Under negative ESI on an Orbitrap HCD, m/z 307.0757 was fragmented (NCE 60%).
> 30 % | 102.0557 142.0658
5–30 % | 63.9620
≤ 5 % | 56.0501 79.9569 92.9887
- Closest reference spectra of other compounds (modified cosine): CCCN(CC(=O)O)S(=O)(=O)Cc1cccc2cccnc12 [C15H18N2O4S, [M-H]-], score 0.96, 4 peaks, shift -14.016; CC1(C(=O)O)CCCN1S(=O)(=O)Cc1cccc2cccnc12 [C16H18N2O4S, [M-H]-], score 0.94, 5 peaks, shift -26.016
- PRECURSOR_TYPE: [M-H]-
- Anyone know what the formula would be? C14H16N2O4S
- The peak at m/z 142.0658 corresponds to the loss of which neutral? C4H7NO4S
- Assigned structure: CC(C(=O)O)N(C)S(=O)(=O)Cc1cccc2cccnc12
